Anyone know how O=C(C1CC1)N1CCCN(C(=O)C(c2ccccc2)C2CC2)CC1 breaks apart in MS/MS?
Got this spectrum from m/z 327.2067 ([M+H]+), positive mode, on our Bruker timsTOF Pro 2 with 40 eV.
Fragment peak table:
peak_mz,relative abundance,label
91.0546,32,C7H7+
101.1078,24,C5H13N2+
115.0552,3,C9H7+
116.0626,6,C9H8+
126.0918,14,C7H12NO+
127.0870,8,C6H11N2O+
129.0704,9,C10H9+
131.0862,100,C10H11+
169.1344,8,C9H17N2O+
Collision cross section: 173.9
